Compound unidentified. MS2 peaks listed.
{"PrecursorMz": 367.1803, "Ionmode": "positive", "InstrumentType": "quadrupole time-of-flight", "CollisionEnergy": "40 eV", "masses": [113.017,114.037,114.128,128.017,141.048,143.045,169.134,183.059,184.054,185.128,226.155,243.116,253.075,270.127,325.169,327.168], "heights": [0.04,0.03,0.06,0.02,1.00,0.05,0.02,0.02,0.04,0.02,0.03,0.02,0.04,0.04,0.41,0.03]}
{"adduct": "[M+H]+", "neutral_mass": "366.1726", "precursor_ion": "C17H27N4O3S+", "fragments": "325.169 C15H25N4O2S+, 141.048 C6H9N2S+, 114.128 C7H16N+", "neutral_losses": "C2H2O (ketene) to 325.169", "formula": "C17H26N4O3S", "rdbe": "7", "groups": "amide, imide, urea, thiazole", "smiles": "CCCC1(CCC)NC(=O)N(Cc2csc(N(CC)C(C)=O)n2)C1=O"}
